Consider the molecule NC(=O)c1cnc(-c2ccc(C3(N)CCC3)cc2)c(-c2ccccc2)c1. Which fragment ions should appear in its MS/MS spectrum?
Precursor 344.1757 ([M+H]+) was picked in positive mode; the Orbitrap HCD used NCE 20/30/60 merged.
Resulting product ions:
# Large (30-100%)
100.1116 275.1178 [C18H15N2O+] 316.1448 [C20H18N3O+] 344.1759 [C22H22N3O+]
# Medium (5-30%)
42.0339 [C2H4N+] 44.0495 [C2H6N+] 72.0806 [C4H10N+] 146.0960 [C10H12N+] 181.0760 [C12H9N2+] 232.1120 [C17H14N+] 299.1180 [C20H15N2O+] 327.1496 [C22H19N2O+]
# Small (0-5%)
154.0649 [C11H8N+] 230.0962 [C17H12N+] 254.0963 [C19H12N+] 297.1022 [C20H13N2O+]
